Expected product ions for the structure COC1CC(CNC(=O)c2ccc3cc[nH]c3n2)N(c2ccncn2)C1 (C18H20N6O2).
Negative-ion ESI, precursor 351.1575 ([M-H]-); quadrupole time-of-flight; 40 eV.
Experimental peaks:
MINOR [below 5%]:
229.127
INTERMEDIATE [5-30%]:
94.039 [C4H4N3-] 160.051 [C8H6N3O-] 212.080 351.156 [C18H19N6O2-]
DOMINANT [above 30% of base peak]:
117.045 [C7H5N2-]
